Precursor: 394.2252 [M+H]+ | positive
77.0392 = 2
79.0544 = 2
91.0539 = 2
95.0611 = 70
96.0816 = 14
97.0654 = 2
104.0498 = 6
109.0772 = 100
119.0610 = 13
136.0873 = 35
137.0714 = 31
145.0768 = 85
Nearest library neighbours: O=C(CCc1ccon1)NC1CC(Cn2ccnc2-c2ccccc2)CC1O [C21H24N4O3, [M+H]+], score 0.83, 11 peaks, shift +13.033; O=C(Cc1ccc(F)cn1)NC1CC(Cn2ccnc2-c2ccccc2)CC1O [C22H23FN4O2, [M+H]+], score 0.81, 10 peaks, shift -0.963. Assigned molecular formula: C22H27N5O2. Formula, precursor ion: C22H28N5O2+. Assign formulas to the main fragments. 145.0768 C9H9N2+, 109.0772 C6H9N2+, 95.0611 C5H7N2+. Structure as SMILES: Cc1cc(CCC(=O)NC2CC(Cn3ccnc3-c3ccccc3)CC2O)[nH]n1. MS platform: Bruker timsTOF Pro 2. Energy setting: 60 eV. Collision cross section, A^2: 185.3.
